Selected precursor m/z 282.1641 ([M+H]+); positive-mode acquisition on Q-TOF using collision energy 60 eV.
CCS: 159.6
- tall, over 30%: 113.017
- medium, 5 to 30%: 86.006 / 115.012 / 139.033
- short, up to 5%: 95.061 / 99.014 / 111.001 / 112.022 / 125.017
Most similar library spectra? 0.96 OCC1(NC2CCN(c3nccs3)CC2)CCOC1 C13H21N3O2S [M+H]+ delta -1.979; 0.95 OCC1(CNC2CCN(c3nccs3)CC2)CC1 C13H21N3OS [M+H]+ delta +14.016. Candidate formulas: C14H23N3OS (+2.3 ppm), C12H28NO2PS (-3.6 ppm), C13H25ClFNO2 (+3.7 ppm), C7H20FN9S (+7.8 ppm), C16H21F2NO (-8.2 ppm); 15 CHNOPSFCl formulas within 10 ppm. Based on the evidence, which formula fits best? C14H23N3OS. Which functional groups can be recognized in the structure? secondary amine, piperidine, thiazole. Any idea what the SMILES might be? CC1(CNC2CCN(c3nccs3)CC2)CCCO1.
